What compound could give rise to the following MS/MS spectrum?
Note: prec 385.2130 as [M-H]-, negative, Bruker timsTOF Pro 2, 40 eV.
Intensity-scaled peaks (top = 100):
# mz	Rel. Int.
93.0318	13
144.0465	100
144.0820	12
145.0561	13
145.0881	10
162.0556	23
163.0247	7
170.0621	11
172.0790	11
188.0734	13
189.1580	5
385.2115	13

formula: C22H30N2O4
smiles: CC1(C)CN(C(=O)C2CCCN2C(=O)c2ccccc2O)CC2(CCCC2)O1
name: 2-(2-{7,7-dimethyl-6-oxa-9-azaspiro[4.5]decane-9-carbonyl}pyrrolidine-1-carbonyl)phenol
